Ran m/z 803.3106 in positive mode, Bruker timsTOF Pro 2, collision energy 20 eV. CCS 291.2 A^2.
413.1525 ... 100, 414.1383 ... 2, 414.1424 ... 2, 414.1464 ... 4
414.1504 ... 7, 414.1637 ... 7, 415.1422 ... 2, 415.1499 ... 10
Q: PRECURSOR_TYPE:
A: [2M+Na]+
Q: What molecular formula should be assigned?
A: C20H26N2O4S
